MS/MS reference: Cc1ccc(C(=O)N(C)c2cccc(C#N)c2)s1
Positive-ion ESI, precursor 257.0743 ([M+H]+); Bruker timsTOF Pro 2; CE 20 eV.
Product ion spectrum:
[125.006, 1.000] "C6H5OS+"|[131.061, 0.066] "C8H7N2+"|[159.056, 0.508] "C9H7N2O+"|[257.075, 0.360] "C14H13N2OS+"
CCS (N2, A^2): 157.7
